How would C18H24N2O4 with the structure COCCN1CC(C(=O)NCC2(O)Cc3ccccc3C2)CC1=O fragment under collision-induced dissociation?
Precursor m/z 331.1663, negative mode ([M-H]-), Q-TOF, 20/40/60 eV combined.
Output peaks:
mz,intensity
185.093,100
331.167,95
313.156,39
98.025,38
225.088,35
162.093,14
105.071,9
124.040,8
244.098,6
182.082,6
115.055,5
168.067,4
